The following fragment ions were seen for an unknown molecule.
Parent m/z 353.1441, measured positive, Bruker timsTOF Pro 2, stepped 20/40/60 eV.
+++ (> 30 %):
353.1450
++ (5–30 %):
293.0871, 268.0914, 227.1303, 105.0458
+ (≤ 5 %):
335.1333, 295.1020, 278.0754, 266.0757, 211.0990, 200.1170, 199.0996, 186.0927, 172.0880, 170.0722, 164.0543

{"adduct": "[M+H]+", "neutral_mass": "352.1358", "precursor_ion": "C19H21N4OS+", "fragments": "293.0871 C16H13N4S+, 227.1303 C13H15N4+, 170.0722 C10H8N3+, 105.0458 C6H5N2+", "formula": "C19H20N4OS", "rdbe": "12", "groups": "aniline nitrogen, pyridine, morpholine, thiophene, pyrimidine", "smiles": "Cc1cc(N2CC(C)OC(c3ccsc3)C2)nc(-c2ccccn2)n1"}
